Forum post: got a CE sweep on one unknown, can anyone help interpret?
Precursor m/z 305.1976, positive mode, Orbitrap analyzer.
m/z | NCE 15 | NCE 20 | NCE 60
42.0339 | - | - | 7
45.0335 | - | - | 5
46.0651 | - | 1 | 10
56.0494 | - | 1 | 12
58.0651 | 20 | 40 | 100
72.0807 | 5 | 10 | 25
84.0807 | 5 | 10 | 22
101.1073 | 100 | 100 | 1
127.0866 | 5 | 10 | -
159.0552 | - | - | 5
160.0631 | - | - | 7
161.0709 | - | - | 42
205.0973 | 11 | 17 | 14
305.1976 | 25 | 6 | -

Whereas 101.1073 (C5H13N2+) is the most intense fragment under gentle conditions, 58.0651 (C3H8N+) prevails under harsh ones.
Precursor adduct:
[M+H]+
Formula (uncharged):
C16H24N4O2
2D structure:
CN(C)C1CN(C(=O)Nc2cccc(N3CCOCC3)c2)C1
